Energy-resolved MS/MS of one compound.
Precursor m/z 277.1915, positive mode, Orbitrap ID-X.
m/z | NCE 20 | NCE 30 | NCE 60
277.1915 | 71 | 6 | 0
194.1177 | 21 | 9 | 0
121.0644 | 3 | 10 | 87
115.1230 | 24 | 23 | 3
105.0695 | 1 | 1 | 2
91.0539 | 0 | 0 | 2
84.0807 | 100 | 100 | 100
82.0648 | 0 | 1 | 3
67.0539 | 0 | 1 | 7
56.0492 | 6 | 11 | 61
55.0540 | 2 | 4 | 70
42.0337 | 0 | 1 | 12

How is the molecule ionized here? [M+H]+. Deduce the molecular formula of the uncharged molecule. C16H24N2O2. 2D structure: COc1ccc(CCC(=O)N(C)C2CCNCC2)cc1.
